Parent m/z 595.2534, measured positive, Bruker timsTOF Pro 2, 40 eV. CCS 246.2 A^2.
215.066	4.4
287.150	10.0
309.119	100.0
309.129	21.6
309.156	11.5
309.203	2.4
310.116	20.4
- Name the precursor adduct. [2M+Na]+
- what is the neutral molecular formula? C16H18N2O3
